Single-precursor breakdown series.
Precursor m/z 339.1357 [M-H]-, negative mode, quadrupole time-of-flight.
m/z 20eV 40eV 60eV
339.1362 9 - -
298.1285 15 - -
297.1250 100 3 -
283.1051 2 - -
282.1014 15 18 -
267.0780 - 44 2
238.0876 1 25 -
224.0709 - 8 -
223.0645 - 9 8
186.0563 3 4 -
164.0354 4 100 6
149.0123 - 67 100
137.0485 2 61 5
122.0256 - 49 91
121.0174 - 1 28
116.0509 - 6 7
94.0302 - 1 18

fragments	297.1250 C17H17N2O3-, 282.1014 C16H14N2O3-, 238.0876 C15H12NO2-, 164.0354 C8H6NO3-, 137.0485 C7H7NO2-, 94.0302 C5H4NO-
formula	C19H20N2O4
smiles	COc1ccc(NC(=O)C2Cc3ccccc3N2C(C)=O)cc1OC
